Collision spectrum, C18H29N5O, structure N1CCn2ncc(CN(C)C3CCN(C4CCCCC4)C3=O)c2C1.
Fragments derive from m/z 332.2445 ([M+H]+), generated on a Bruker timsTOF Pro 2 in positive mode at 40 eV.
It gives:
107.061; 0.77 = C6H7N2+ | 136.088; 1.00 = C7H10N3+ | 209.167; 0.11 = C12H21N2O+
Collision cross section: 252.5
